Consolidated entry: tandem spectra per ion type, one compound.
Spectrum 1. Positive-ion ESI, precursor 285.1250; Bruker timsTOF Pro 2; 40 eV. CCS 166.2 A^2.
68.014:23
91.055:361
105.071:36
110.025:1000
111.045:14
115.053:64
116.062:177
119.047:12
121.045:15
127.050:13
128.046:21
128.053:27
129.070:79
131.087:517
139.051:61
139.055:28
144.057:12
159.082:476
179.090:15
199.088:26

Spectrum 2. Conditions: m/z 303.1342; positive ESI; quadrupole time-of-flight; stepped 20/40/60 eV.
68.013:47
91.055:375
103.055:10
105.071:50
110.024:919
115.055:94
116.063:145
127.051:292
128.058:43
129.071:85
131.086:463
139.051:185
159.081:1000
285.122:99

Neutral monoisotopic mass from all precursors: 302.1283 from 285.1250 as [M+H-H2O]+, 302.1269 from 303.1342 as [M+H]+.
Formula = C16H18N2O4
Fragments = from the [M+H-H2O]+ precursor, 159.082 C11H11O+; 131.087 C10H11+; 116.062 C9H8+; 110.025 C5H4NO2+; 91.055 C7H7+
Smiles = Cc1ccccc1CC(CNC(=O)c1ncoc1C)C(=O)O
